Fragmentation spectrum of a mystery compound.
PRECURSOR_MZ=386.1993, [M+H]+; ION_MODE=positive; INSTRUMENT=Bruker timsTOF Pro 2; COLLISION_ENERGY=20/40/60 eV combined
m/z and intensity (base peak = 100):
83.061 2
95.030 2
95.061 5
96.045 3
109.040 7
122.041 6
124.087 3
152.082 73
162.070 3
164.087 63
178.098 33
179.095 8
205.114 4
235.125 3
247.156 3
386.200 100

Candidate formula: C20H24FN5O2. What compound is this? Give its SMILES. COc1ccnc(N2CCN(C3CCCN(c4cccc(F)c4)C3=O)CC2)n1.
